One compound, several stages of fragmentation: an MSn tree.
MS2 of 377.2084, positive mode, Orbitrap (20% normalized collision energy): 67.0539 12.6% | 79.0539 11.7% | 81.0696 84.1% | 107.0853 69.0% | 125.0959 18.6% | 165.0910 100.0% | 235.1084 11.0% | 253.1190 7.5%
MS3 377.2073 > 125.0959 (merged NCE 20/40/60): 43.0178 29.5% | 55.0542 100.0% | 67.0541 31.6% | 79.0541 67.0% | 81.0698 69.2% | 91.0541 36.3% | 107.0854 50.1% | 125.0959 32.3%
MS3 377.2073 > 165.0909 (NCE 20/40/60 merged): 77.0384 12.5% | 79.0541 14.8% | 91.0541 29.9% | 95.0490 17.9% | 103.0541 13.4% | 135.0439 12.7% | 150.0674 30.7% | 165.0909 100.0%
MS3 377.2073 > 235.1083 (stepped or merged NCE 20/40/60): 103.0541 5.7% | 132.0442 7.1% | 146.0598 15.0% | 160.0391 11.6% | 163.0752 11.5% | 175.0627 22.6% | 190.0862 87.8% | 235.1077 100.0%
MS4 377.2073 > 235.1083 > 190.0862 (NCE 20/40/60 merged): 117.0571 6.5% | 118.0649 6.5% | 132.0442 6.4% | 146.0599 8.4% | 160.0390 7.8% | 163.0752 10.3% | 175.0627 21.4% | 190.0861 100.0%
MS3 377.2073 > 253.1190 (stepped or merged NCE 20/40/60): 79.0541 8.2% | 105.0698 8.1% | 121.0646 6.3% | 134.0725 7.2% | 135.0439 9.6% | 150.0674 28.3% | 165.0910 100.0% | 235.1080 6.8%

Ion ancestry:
C20H29N2O5+ -(C12H16N2O4)-> C8H13O+
C20H29N2O5+ -(C10H16N2O3)-> C10H13O2+
C20H29N2O5+ -(C8H14O2)-> C12H15N2O3+ -(CH3NO)-> C11H12NO2+
C20H29N2O5+ -(C8H12O)-> C12H17N2O4+
adduct: [M+H]+
formula: C20H28N2O5
smiles: COc1ccc(CCNC(=O)C(=O)NC2CC3(COC(C)C3)C2)cc1OC
